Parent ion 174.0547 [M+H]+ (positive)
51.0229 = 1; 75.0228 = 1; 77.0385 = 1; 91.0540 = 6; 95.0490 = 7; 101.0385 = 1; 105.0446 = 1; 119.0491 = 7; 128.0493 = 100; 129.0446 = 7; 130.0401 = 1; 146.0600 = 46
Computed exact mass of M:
173.0477
Possible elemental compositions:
C10H7NO2 (-1.5 ppm), C5H8ClN5 (+3.5 ppm)
Formula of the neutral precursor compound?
C10H7NO2
Assign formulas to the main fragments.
146.0600 C9H8NO+; 128.0493 C9H6N+
Can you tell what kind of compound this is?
Quinoline carboxylic acids
Identify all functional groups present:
carboxylic acid; benzene ring; pyridine
Elucidated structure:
O=C(O)c1ccc2ccccc2n1
Compound:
Quinoline-2-carboxylic acid
MS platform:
Orbitrap ID-X
Energy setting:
NCE 60%
